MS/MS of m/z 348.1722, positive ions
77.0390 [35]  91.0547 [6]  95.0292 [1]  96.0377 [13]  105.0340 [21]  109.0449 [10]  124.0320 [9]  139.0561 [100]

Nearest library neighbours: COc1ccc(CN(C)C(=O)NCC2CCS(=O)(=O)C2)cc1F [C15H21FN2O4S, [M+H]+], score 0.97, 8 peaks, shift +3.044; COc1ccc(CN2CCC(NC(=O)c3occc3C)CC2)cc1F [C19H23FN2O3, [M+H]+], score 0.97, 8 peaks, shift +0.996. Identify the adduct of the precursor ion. [M+H]+. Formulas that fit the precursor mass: C18H22FN3O3 (+1.2 ppm), C18H25ClF3N (+6.2 ppm), C10H23F2N5O6 (+9.5 ppm); 50 CHNOPSFCl formulas within 10 ppm. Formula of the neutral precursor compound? C18H22FN3O3. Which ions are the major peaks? 139.0561 C8H8FO+, 109.0449 C7H6F+, 105.0340 C7H5O+, 96.0377 C6H5F+, 91.0547 C7H7+, 77.0390 C6H5+. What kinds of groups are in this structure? amide; methoxy; tertiary amine; benzene ring; piperazine; aryl fluoride. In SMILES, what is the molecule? COc1ccc(CN2CCN(C(=O)c3c(C)noc3C)CC2)cc1F. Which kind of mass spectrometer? Bruker timsTOF Pro 2. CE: 60 eV. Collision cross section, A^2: 189.1.
